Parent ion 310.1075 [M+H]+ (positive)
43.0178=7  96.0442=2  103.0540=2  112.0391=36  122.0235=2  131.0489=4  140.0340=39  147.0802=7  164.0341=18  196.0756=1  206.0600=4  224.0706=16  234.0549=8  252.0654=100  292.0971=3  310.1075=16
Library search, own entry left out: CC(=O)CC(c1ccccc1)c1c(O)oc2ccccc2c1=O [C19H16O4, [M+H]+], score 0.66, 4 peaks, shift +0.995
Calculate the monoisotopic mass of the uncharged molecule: 309.1001
Which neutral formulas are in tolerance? C9H17FN5O4P (0.0 ppm), C18H15NO4 (+0.4 ppm), C12H16N5O3P (+3.7 ppm); 23 CHNOPSFCl formulas within 5 ppm
Chemical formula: C18H15NO4
Suggested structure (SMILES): CC(=O)CC(c1ccccc1)c1c(O)c2ncccc2oc1=O
Instrument: Orbitrap ID-X
Energy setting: NCE 15/20/60 merged
